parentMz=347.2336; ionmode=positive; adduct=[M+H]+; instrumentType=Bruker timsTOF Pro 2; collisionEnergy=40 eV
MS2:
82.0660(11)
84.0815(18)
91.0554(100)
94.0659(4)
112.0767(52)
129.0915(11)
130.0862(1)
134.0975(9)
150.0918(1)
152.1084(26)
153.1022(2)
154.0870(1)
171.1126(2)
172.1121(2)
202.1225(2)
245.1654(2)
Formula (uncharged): C20H30N2O3. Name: N-benzyl-1-(2,2-dimethylpropanoyl)-N-(2-hydroxyethyl)piperidine-4-carboxamide. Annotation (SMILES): CC(C)(C)C(=O)N1CCC(C(=O)N(CCO)Cc2ccccc2)CC1.
